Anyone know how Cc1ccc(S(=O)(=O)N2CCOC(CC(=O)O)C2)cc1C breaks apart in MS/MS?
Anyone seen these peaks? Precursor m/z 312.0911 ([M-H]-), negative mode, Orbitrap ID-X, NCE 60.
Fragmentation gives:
{55.0183, 2} [C3H3O-],
{63.9618, 98} [O2S-],
{64.9696, 3} [HO2S-],
{79.9805, 6} [H2NO2S-],
{83.0132, 5} [C4H3O2-],
{105.0702, 24} [C8H9-],
{120.0811, 34},
{121.0651, 9},
{169.0318, 70} [C8H9O2S-],
{184.0427, 100} [C8H10NO2S-],
{226.0532, 4} [C10H12NO3S-],
{228.0688, 2} [C10H14NO3S-]
